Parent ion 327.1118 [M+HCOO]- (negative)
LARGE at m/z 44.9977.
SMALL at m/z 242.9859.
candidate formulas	C14H19ClN2O2 (+0.3 ppm), C11H22O6S (-0.4 ppm), C13H19N2O3P (+1.0 ppm), C9H16F2N4O4 (-1.3 ppm), C9H20Cl2N6 (+3.4 ppm); 12 CHNOPSFCl formulas within 5 ppm
formula	C14H19ClN2O2
smiles	CCC1(O)CCN(C(=O)NCc2cccc(Cl)c2)C1
instrument	Orbitrap ID-X
collision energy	NCE 20
